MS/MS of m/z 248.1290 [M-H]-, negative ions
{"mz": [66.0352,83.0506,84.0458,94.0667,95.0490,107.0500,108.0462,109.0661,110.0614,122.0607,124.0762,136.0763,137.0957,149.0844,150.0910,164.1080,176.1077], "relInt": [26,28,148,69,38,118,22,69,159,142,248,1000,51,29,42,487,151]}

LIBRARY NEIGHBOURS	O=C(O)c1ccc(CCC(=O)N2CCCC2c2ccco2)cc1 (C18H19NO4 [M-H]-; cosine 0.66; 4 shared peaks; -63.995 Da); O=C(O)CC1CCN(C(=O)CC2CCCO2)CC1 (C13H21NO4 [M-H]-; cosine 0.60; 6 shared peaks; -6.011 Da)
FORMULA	C14H19NO3
PRECURSOR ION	C14H18NO3-
FRAGMENTS	176.1077 C11H14NO-; 164.1080 C10H14NO-; 136.0763 C8H10NO-; 124.0762 C7H10NO-; 122.0607 C7H8NO-; 110.0614 C6H8NO-; 107.0500 C7H7O-; 84.0458 C4H6NO-
SMILES	C1(C)(C(=O)NC2CC2C2CC2C(=O)O)CC(=C)C1
INSTRUMENT	Bruker timsTOF Pro 2
COLLISION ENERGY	40 eV
CCS	160.4
